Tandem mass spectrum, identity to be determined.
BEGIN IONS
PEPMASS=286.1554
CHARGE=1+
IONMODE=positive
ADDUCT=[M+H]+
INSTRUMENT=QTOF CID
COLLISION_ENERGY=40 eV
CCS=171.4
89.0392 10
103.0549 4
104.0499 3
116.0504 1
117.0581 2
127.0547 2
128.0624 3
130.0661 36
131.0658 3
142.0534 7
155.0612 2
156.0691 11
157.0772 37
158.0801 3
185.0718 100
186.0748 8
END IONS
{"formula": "C16H19N3O2", "rdbe": "9", "smiles": "COCC1(NC(=O)c2ccc(-n3cccn3)c(C)c2)CC1"}
